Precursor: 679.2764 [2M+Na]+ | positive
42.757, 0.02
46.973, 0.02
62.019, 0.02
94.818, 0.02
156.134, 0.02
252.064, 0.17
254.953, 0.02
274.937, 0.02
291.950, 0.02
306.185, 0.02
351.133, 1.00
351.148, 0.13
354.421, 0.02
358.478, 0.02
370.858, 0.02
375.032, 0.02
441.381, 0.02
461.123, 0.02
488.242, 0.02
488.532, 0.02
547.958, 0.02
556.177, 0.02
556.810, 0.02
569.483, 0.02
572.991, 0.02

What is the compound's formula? C18H20N2O4. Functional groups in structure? carboxylic acid; amide; benzene ring; pyridine. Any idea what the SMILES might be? CC(C)C(NC(=O)c1cccc(OCc2cccnc2)c1)C(=O)O. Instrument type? Bruker timsTOF Pro 2. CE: 60 eV. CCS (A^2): 261.1.
